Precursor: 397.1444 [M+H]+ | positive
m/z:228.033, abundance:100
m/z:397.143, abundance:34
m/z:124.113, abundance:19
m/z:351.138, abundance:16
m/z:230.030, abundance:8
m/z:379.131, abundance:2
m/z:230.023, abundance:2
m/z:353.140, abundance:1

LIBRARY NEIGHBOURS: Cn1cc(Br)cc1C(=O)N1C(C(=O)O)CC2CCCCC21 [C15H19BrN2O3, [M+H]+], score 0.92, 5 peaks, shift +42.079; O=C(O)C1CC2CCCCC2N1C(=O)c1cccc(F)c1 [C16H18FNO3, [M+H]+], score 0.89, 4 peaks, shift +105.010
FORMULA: C18H24N2O6S
FRAGMENTS: 351.138 C17H23N2O4S+, 228.033 C9H10NO4S+, 124.113 C8H14N+
RDBE: 8
SMILES: CNS(=O)(=O)c1cc(C(=O)N2C(C(=O)O)CC3CCCCC32)ccc1OC
INSTRUMENT: Bruker timsTOF Pro 2
COLLISION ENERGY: 20 eV
CCS: 193.1
